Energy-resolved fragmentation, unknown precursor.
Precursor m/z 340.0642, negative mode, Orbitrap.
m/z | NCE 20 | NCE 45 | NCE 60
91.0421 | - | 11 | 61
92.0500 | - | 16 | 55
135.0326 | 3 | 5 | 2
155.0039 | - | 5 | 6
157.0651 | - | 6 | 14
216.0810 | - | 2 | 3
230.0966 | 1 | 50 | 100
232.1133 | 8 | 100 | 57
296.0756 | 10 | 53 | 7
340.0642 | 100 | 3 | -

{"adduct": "[M-H]-", "fragments": "296.0756 C17H14NO2S-; 92.0500 C6H6N-; 91.0421 C6H5N-", "formula": "C18H15NO4S", "smiles": "Cc1ccc(S(=O)(=O)Nc2ccccc2C(=O)O)c2ccccc12"}
